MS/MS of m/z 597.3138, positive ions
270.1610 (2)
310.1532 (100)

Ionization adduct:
[2M+Na]+
Neutral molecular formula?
C16H21N3O2
Can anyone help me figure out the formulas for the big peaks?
310.1532 C16H21N3NaO2+
Assigned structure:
C1CCN2c3cccnc3CN(C(=O)C(O)C3CC3)CC12
Which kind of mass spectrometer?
Bruker timsTOF Pro 2
Energy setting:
stepped 20/40/60 eV
CCS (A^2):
242.2
